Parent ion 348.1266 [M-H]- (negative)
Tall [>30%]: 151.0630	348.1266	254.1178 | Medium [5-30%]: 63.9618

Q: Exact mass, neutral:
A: 349.1348
Q: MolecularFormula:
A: C18H23NO4S
Q: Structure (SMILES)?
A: COc1cc(NS(=O)(=O)c2c(C)c(C)cc(C)c2C)cc(OC)c1
Q: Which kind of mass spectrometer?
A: Orbitrap ID-X
Q: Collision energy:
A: NCE 45%
